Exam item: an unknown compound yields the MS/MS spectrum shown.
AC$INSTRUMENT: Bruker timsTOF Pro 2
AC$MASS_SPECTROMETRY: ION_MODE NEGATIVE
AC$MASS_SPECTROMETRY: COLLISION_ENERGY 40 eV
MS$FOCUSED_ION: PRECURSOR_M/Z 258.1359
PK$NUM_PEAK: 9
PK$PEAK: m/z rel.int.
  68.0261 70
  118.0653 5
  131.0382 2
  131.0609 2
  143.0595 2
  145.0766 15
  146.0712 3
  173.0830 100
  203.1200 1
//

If [M-H]- is correct, the neutral compound is 258.1359 + 1.0073 = 259.1432 Da.
Accurate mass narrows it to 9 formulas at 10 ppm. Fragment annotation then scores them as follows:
C13H17N5O -0.5 ppm, 99%
C12H21NO5 +4.6 ppm, 87%
C11H22N3O2P -6.9 ppm, 90%
C12H22ClN3O -7.6 ppm, 87%
On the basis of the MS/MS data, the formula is C13H17N5O (-0.5 ppm; 8 rings and double bonds).
Explained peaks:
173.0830 C9H9N4-, loss of C4H7NO
145.0766 C9H9N2-, loss of C4H7N3O
118.0653 C8H8N-, loss of C5H8N4O
68.0261 C2H2N3-, loss of C11H14N2O
Each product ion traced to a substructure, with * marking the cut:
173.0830 *Nc1cccc(Cn2cncn2)c1
68.0261 *n1cncn1
Record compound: 3-amino-2-methyl-N-{3-[(1H-1,2,4-triazol-1-yl)methyl]phenyl}propanamide [C13H17N5O] CC(CN)C(=O)Nc1cccc(Cn2cncn2)c1
